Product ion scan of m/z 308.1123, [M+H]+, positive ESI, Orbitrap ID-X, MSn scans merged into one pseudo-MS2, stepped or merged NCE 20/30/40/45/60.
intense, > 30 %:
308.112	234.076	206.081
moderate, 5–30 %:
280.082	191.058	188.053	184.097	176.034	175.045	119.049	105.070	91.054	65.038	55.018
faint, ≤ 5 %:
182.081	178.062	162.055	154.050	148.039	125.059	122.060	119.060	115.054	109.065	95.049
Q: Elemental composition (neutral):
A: C15H17NO6
Q: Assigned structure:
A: CCOC(=O)c1cc(-c2c(OC)cc(OC)cc2OC)no1
